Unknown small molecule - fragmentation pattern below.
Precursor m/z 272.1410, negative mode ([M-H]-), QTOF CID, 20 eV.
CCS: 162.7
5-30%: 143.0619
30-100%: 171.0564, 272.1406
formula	C15H19N3O2
smiles	O=C(CCc1nc2ccccc2[nH]1)N1CCCC(O)C1
